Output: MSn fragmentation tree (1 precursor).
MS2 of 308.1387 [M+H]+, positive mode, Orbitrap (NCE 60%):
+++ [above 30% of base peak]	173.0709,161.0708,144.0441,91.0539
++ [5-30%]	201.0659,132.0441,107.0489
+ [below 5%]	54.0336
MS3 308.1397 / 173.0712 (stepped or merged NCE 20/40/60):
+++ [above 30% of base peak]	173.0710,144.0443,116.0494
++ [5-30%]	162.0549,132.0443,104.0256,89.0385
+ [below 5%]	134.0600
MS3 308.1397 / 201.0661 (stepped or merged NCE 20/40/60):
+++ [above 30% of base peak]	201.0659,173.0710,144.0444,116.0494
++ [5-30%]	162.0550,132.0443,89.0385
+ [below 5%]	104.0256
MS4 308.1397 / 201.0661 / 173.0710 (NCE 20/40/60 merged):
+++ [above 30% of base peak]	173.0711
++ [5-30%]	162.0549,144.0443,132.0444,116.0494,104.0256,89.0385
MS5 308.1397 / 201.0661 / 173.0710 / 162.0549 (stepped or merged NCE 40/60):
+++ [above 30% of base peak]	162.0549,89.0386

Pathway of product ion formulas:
C18H18N3O2+, minus C8H9NO gives C10H9N2O+
C18H18N3O2+, minus C7H9N gives C11H9N2O2+, minus CO gives C10H9N2O+
1. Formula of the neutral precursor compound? C18H17N3O2
2. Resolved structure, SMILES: c1cccc(CNC(=O)COc2nc(C)nc3ccccc23)c1
